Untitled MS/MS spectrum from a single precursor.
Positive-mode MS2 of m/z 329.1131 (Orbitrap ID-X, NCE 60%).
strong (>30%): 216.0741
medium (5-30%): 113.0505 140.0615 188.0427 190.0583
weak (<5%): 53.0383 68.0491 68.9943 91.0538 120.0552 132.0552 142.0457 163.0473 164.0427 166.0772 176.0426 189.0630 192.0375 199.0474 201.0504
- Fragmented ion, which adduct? [M+H]+
- Monoisotopic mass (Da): 328.1060
- What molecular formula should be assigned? C13H12F4N6
- Which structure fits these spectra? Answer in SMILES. Fc1cncnc1N1CCN(c2ccc(C(F)(F)F)nn2)CC1
